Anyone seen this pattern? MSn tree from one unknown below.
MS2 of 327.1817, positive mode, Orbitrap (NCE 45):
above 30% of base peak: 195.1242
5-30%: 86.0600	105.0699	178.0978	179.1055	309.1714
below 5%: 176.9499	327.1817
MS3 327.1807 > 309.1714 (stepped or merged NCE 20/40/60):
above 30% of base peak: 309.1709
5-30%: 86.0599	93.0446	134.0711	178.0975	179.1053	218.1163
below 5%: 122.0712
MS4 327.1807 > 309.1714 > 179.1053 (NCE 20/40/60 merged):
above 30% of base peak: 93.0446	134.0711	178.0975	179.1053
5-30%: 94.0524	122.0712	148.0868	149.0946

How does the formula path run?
C18H23N4O2+ -(H2O)-> C18H21N4O+ -(C9H8N)-> C9H13N3O+
Q: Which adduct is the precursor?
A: [M+H]+
Q: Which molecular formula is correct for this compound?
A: C18H22N4O2
Q: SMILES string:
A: O=C(CCc1ccccc1)NCc1nccc(N2CCOCC2)n1
